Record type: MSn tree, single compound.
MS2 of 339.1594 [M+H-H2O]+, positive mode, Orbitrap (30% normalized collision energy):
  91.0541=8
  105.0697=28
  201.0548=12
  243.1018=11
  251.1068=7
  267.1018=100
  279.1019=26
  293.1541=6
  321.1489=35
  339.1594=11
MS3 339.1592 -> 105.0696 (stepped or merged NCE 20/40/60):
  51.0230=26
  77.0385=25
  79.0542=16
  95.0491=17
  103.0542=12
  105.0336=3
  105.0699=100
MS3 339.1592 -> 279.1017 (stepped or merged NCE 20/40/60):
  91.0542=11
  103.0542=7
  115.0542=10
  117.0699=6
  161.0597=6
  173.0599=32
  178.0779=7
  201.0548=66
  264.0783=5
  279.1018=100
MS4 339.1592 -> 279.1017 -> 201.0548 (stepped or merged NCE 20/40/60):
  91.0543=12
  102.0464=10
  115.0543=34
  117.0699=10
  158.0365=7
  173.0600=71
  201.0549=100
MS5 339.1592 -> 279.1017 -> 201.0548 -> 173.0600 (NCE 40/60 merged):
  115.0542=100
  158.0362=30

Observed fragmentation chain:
C21H23O4+ -(C13H14O4)-> C8H9+
C21H23O4+ -(C3H8O)-> C18H15O3+ -(C6H6)-> C12H9O3+ -(CO)-> C11H9O2+
FORMULA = C21H24O5
SMILES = COc1cc(CCc2ccccc2)c(C(=O)O)c2c1CC(C(C)(C)O)O2
